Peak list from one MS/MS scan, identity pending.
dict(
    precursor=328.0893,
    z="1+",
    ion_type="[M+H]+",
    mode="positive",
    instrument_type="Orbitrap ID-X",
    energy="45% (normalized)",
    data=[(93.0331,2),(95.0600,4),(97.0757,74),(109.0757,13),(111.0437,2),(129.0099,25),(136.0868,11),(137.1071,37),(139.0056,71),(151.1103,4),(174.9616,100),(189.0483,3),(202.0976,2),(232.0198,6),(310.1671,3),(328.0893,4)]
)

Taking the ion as [M+H]+, the neutral mass is 328.0893 - 1.0073 = 327.0820 Da.
We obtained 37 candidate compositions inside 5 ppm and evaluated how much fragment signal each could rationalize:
C9H15F2N5O4S +2.3 ppm, 99%
C14H18ClN3O2S +3.7 ppm, 99%
C13H18N3O3PS +4.2 ppm, 99%
Both C14H18ClN3O2S and C9H15F2N5O4S annotate the same product ions, yet the formula is C14H18ClN3O2S (+3.7 ppm, RDBE 7).
Candidate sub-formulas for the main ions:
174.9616 C6H4ClO2S+, loss of C8H15N3
137.1071 C8H13N2+, loss of C6H6ClNO2S
136.0868 C7H10N3+, loss of C7H9ClO2S
109.0757 C6H9N2+, loss of C8H10ClNO2S
97.0757 C5H9N2+, loss of C9H10ClNO2S
Here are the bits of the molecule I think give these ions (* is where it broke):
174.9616 *S(=O)(=O)c1ccc(Cl)cc1
137.1071 *C(C)Cn1nc(C)cc1C
109.0757 *Cn1nc(C)cc1C
97.0757 *n1nc(C)cc1C
The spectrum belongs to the C14H18ClN3O2S compound Cc1cc(C)n(CC(C)NS(=O)(=O)c2ccc(Cl)cc2)n1.
